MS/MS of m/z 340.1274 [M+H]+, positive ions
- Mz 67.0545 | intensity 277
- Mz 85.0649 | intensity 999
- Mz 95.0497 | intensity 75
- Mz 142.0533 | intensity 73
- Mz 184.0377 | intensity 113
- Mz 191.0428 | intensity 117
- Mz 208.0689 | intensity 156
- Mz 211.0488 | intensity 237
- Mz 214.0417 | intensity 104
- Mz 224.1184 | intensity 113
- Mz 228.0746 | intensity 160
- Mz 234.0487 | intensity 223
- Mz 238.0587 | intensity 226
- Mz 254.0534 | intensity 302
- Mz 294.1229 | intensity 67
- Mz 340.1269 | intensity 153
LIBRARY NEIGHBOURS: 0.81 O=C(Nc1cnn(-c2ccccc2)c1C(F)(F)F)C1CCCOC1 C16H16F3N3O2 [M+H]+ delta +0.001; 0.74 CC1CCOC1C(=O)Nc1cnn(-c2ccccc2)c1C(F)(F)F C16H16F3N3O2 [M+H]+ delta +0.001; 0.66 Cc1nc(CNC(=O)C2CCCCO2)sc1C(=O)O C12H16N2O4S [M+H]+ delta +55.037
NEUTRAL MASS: 339.1195
CANDIDATE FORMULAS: C9H16F3N9S (-0.1 ppm), C11H22FN5O2S2 (+0.7 ppm), C16H16F3N3O2 (+2.0 ppm), C21H16F3N (-9.9 ppm); 64 CHNOPSFCl formulas within 10 ppm
FORMULA: C16H16F3N3O2
FRAGMENTS: 254.0534 C11H7F3N3O+, 85.0649 C5H9O+, 67.0545 C5H7+
SMILES: CC1CCC(C(=O)Nc2cnn(-c3ccccc3)c2C(F)(F)F)O1
NAME: 5-methyl-N-[1-phenyl-5-(trifluoromethyl)-1H-pyrazol-4-yl]oxolane-2-carboxamide
INSTRUMENT: Bruker timsTOF Pro 2
COLLISION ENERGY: 40 eV
CCS: 173.2
